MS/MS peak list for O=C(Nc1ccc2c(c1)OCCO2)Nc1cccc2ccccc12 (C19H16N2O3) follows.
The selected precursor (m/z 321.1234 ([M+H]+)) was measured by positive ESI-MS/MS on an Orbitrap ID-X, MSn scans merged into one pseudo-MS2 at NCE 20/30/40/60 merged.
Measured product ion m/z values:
# low
51.0229; 68.0494; 75.0229; 80.0493; 91.0541; 95.0491; 116.0619; 150.0548
# mid
77.0385; 96.0442; 115.0542; 117.0697; 126.0463; 127.0541; 143.0728; 145.0647; 152.0705; 155.0601
# high
144.0806; 321.1232
